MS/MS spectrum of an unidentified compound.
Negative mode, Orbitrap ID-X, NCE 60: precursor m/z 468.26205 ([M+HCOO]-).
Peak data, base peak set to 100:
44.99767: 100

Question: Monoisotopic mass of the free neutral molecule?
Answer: 423.2634
Question: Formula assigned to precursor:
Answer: C25H34N5O4-
Question: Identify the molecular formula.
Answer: C24H33N5O2
Question: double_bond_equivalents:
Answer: 11
Question: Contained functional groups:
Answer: amide, tertiary amine, benzene ring, piperidine, morpholine
Question: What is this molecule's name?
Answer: 1-[6-(4-METHYLPHENYL)PYRIDAZIN-3-YL]-N-[3-(MORPHOLIN-4-YL)PROPYL]PIPERIDINE-3-CARBOXAMIDE
Question: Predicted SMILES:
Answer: Cc1ccc(-c2ccc(N3CCCC(C(=O)NCCCN4CCOCC4)C3)nn2)cc1
